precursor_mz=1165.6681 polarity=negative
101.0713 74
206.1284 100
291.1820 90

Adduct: [M+HCOO]-
Formula: C62H84N14O6
Precursor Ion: C63H85N14O8-
Groups: amide; lactam; secondary amine; benzene ring; pyrrolidine
Smiles: CNC(C)C(=O)NC1CCCCC2CCC(C(=O)NC(c3ccccc3)c3cn(CCCCc4ccc(CCCCn5cc(C(NC(=O)C6CCC7CCCCC(NC(=O)C(C)NC)C(=O)N76)c6ccccc6)nn5)cc4)nn3)N2C1=O
Instrument: Orbitrap ID-X
Collision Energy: NCE 60%
